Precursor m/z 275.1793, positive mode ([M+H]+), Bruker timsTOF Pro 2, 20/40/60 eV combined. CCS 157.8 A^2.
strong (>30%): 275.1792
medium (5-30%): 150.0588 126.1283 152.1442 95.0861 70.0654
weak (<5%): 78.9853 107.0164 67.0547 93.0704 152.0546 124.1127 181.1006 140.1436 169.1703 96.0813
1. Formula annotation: C13H26N2O2S
2. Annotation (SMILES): CN1CCN(CCS(C)(=O)=O)C2(CCCCC2)C1
